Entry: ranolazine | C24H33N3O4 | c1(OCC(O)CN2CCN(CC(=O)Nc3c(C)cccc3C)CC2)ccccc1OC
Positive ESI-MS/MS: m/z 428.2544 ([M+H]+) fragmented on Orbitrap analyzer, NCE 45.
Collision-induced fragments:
x=279.1702 | RelativeIntensity=24
x=155.1176 | RelativeIntensity=45
x=113.1071 | RelativeIntensity=49
x=111.0914 | RelativeIntensity=28
x=101.1071 | RelativeIntensity=19
x=98.0836 | RelativeIntensity=100
x=97.0758 | RelativeIntensity=33
x=70.0649 | RelativeIntensity=38
